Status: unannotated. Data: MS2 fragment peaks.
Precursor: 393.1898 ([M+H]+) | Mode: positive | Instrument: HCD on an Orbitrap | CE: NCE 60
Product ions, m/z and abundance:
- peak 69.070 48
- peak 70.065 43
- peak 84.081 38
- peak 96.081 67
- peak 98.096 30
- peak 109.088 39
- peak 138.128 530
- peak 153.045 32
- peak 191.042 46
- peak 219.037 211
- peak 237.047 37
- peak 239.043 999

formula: C20H23F3N4O
smiles: O=C(NCC1CCN(C2CC2)CC1)c1cnn(-c2ccccc2)c1C(F)(F)F
